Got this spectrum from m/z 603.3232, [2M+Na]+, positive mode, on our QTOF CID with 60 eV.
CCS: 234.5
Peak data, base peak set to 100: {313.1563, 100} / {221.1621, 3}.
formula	C13H26N2O3S
rdbe	2
smiles	CC(C)N(C(=O)CN(C)C1CCS(=O)(=O)C1)C(C)C
